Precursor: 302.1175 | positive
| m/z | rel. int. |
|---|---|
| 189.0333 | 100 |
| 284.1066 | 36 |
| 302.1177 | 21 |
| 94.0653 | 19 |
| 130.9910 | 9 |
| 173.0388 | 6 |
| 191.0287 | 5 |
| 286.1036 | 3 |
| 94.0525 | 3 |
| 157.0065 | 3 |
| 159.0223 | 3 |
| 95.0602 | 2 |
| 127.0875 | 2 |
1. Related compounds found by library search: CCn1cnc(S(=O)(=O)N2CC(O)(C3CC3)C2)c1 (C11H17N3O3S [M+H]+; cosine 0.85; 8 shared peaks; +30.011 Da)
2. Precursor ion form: [M+H]+
3. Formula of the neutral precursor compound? C12H19N3O4S
4. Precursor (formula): C12H20N3O4S+
5. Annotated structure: COCCn1cc(S(=O)(=O)N2CC(O)C3(CC3)C2)cn1
6. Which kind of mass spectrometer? Bruker timsTOF Pro 2
7. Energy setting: stepped 20/40/60 eV
8. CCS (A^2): 169.7
